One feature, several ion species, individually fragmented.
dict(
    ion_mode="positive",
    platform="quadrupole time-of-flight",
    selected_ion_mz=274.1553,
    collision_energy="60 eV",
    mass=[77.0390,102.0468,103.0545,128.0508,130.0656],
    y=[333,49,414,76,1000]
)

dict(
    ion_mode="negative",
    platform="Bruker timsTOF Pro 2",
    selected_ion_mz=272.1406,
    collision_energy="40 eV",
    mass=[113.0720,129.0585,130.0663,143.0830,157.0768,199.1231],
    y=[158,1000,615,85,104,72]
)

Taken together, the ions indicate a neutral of 273.1480 from 274.1553 as [M+H]+; 273.1479 from 272.1406 as [M-H]-.
Formula	C15H19N3O2
Fragments	from the [M+H]+ precursor, 130.0656 C9H8N+; 128.0508 C9H6N+; 77.0390 C6H5+
Smiles	C(N)(=O)C1C(C)OCCN1Cc1cccc2cc[nH]c12
